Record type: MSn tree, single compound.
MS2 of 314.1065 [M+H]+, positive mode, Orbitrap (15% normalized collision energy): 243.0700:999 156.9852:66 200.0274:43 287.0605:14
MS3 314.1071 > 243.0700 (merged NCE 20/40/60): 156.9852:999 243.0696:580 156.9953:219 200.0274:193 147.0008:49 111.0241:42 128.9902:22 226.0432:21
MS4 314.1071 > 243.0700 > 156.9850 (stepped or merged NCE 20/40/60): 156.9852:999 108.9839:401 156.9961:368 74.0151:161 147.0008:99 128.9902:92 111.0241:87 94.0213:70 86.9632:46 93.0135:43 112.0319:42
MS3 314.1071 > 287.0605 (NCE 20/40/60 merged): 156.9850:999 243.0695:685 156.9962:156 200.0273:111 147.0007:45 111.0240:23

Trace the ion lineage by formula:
C14H18ClFN3O2+ -(C3H5NO)-> C11H13ClFN2O+ -(C4H10N2)-> C7H3ClFO+
Determine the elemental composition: C14H17ClFN3O2. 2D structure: CCNC(=O)N1CCN(C(=O)c2cc(Cl)ccc2F)CC1.
